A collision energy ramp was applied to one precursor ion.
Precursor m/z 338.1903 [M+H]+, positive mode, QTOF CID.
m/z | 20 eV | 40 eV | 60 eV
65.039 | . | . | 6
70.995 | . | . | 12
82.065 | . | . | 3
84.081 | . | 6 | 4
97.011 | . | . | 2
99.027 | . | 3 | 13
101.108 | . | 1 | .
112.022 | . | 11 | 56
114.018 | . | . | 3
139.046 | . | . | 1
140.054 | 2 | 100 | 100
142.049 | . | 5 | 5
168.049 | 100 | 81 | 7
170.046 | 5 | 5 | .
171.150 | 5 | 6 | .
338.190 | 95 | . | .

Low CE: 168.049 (C8H10NOS+) most intense. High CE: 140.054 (C7H10NS+) most intense.
Which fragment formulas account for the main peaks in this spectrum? 168.049 C8H10NOS+; 140.054 C7H10NS+; 112.022 C5H6NS+
Identify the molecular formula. C17H27N3O2S
SMILES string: Cc1nc(CCCC(=O)N2CCC(NC(=O)C(C)C)CC2)cs1
